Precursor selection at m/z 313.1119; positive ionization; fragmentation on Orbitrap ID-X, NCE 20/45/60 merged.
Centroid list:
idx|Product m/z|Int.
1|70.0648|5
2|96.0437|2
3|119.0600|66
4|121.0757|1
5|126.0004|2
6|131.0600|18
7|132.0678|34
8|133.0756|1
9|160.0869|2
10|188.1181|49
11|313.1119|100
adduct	[M+H]+
neutral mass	312.1045
candidate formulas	C16H22ClO2P (+0.1 ppm), C16H16N4OS (+0.5 ppm), C11H19F2N2O4P (-1.4 ppm), C13H14F2N4O3 (+3.9 ppm); 24 CHNOPSFCl formulas within 5 ppm
formula	C16H16N4OS
precursor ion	C16H17N4OS+
smiles	O=C(Nc1cccs1)N(Cc1cnc2ccccn12)C1CC1
